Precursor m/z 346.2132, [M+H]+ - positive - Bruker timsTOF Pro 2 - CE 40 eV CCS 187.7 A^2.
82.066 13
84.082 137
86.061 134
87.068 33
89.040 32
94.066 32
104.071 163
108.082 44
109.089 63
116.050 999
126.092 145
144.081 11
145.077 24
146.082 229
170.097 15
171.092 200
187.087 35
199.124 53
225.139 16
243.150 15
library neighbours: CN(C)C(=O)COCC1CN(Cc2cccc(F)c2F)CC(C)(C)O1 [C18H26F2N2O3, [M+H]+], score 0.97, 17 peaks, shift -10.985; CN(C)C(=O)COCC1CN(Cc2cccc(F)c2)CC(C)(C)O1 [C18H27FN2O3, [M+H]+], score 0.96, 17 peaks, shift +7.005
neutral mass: 345.2052
formula: C19H27N3O3
smiles: CN(C)C(=O)COCC1CN(Cc2ccc(C#N)cc2)CC(C)(C)O1
name: 2-({4-[(4-cyanophenyl)methyl]-6,6-dimethylmorpholin-2-yl}methoxy)-N,N-dimethylacetamide
